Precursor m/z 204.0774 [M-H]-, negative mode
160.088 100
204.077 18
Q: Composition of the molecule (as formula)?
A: C10H11N3O2
Q: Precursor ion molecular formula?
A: C10H10N3O2-
Q: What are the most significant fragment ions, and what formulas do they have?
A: 160.088 C9H10N3-
Q: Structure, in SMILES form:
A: n1c(C)cc(C(=O)O)c2cnn(CC)c12
Q: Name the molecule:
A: 1-ethyl-6-methyl-1H-pyrazolo[3,4-b]pyridine-4-carboxylic acid
Q: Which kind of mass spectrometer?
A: Orbitrap ID-X
Q: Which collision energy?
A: NCE 15%
